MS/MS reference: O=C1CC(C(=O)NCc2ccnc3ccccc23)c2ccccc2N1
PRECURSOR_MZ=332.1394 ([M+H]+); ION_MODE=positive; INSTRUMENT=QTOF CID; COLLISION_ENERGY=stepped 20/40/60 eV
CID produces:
Masse 91.0547, Int. 2
Masse 101.0391, Int. 3
Masse 115.0548, Int. 11
Masse 118.0655, Int. 3
Masse 128.0502, Int. 49
Masse 130.0657, Int. 19
Masse 142.0658, Int. 28
Masse 143.0730, Int. 16
Masse 146.0607, Int. 50
Masse 157.0764, Int. 5
Masse 158.0846, Int. 10
Masse 159.0918, Int. 12
Masse 332.1396, Int. 100
Collision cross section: 175.2
